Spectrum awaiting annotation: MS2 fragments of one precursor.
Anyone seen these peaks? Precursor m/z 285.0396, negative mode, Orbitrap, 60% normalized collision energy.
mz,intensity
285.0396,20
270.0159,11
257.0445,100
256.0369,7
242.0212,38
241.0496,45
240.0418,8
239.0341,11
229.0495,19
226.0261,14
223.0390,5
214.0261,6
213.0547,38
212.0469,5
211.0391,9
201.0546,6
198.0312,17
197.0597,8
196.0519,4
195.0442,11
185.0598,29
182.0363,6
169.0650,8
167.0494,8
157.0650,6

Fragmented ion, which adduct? [M-H]-
What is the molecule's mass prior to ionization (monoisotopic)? 286.0477
What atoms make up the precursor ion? C15H9O6-
Peak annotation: 257.0445 C14H9O5-; 242.0212 C13H6O5-; 241.0496 C14H9O4-; 229.0495 C13H9O4-; 213.0547 C13H9O3-
Deduce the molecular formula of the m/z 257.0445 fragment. C14H9O5-
Neutral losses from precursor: CO (carbon monoxide) to 257.0445
Empirical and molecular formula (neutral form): C15H10O6
Ring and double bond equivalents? 11
Class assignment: Benzenoids / Anthracenes
Classification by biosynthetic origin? Polyketides > Polycyclic aromatic polyketides
Annotated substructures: ketone, phenol, benzene ring
In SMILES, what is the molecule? Cc1c(O)cc2c(c1O)C(=O)c1ccc(O)c(O)c1C2=O
Molecule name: 3-hydroxymorindone
